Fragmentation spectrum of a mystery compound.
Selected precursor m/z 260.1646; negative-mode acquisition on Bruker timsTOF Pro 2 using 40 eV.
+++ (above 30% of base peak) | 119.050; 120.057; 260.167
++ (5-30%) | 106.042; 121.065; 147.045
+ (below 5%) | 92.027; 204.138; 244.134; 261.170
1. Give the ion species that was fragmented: [M-H]-
2. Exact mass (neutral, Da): 261.1729
3. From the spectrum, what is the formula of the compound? C16H23NO2
4. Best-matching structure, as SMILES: CC(C(=O)N1CCCC(C)C1C)c1cccc(O)c1
